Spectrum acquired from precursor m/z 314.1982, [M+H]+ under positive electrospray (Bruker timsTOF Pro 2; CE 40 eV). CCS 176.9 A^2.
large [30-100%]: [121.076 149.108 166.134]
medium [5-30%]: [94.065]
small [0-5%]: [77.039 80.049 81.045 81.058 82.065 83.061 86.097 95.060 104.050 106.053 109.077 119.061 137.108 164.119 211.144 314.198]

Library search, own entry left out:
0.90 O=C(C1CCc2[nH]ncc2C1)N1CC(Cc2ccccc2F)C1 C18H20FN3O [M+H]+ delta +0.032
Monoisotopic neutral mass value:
313.1903
Possible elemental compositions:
C17H23N5O (+2.1 ppm), C16H28ClN3O (-3.7 ppm), C12H29FN3O3P (-6.8 ppm), C14H27N5OS (-8.6 ppm), C10H28N5O4P (+9.7 ppm); 17 CHNOPSFCl formulas within 10 ppm
What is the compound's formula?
C17H23N5O
Fragment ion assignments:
166.134 C9H16N3+; 149.108 C9H13N2+; 121.076 C7H9N2+
Compound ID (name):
5-{4-[(1H-imidazol-2-yl)methyl]piperidine-1-carbonyl}-4,5,6,7-tetrahydro-1H-indazole
What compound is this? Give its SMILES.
O=C(C1CCc2[nH]ncc2C1)N1CCC(Cc2ncc[nH]2)CC1
